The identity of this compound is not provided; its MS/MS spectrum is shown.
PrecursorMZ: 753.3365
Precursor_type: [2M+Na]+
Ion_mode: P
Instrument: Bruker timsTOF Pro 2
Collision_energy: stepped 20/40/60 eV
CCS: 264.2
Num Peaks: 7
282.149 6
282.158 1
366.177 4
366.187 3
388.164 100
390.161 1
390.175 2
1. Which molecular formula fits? C21H23N3O3
2. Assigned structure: COc1cc2c(cc1OC)C(c1ccccc1)N(Cc1nnc(C)o1)CC2
